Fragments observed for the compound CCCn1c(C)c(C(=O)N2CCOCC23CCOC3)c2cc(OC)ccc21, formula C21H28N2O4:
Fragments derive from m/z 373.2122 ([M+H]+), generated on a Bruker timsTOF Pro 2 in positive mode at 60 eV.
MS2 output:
intense at m/z 230.1187 188.0714 173.0478.
moderate at m/z 216.1027 215.0948 172.0399 160.0763 145.0527.
